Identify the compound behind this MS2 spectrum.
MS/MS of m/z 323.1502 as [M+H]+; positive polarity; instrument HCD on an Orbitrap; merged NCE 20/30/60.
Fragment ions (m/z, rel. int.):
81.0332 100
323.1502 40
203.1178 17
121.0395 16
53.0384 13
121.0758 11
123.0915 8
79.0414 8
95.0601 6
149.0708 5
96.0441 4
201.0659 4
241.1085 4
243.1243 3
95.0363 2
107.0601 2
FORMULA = C18H18N4O2
SMILES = N(Cc1ccco1)(C(=O)c1c2c(nn1C)CCC2)c1ccccn1
